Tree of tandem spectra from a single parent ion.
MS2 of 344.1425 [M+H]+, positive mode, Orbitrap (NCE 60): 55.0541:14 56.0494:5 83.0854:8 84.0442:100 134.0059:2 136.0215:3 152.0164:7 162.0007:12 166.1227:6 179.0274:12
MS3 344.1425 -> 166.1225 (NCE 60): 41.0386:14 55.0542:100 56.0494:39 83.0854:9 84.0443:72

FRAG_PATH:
C18H22N3O2S+ -(C8H6N2OS)-> C10H16NO+
Question: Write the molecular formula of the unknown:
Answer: C18H21N3O2S
Question: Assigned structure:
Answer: O=C(NC1CC(=O)N(C2CCCCC2)C1)c1cnc2ccsc2c1
